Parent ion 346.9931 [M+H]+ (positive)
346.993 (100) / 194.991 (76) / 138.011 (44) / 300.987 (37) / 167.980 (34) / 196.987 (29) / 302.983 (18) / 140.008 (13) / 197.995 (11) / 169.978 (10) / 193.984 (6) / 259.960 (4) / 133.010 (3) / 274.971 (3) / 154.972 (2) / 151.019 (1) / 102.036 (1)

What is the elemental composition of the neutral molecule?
C12H11ClN2O4S2
Parent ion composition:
C12H12ClN2O4S2+
Major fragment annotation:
300.987 C11H10ClN2O2S2+; 259.960 C9H7ClNO2S2+; 193.984 C9H5ClNS+
Loss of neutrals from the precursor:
CH2O2 (formic acid (or H2O + CO)) to 300.987
What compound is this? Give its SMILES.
CC(NS(=O)(=O)c1csc(-c2ccc(Cl)cc2)n1)C(=O)O
Instrument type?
Bruker timsTOF Pro 2
CE:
20/40/60 eV combined
Collision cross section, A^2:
175.3
